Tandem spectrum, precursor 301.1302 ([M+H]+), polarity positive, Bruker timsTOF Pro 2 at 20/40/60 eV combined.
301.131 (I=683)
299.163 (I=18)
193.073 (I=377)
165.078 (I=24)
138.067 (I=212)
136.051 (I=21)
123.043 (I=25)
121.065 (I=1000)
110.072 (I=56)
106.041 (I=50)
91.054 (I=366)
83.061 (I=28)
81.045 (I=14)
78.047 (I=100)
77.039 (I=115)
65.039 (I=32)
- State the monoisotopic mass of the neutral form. 300.1222
- Candidate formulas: C15H16N4O3 (+2.3 ppm), C15H24O2S2 (+3.8 ppm), C13H13FN8 (-6.0 ppm), C12H22F2O4S (+7.5 ppm), C9H21ClN4O5 (+9.6 ppm); 37 CHNOPSFCl formulas within 10 ppm
- Which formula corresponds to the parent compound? C15H16N4O3
- Assign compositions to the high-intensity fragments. 193.073 C8H9N4O2+; 121.065 C8H9O+; 91.054 C7H7+; 78.047 C6H6+; 77.039 C6H5+
- Neutral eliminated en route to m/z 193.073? C7H8O
- Note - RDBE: 10
- Does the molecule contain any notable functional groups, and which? methoxy; benzene ring; imidazole; pyrimidine
- Compound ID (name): 1-[(3-methoxyphenyl)methyl]-3,7-dimethyl-2,3,6,7-tetrahydro-1H-purine-2,6-dione
- Which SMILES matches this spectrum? COc1cccc(Cn2c(=O)c3c(ncn3C)n(C)c2=O)c1
